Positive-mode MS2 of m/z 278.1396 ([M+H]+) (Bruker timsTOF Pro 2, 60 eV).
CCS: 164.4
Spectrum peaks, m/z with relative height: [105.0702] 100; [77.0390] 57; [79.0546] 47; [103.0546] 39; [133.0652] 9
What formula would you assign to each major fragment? 105.0702 C8H9+; 79.0546 C6H7+; 77.0390 C6H5+
What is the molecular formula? C15H19NO4
Substructure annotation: carboxylic acid, amide, benzene ring, morpholine
Annotation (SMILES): Cc1cc(C)cc(C(=O)N2CCOC(CC(=O)O)C2)c1
Compound: 2-[4-(3,5-dimethylbenzoyl)morpholin-2-yl]acetic acid
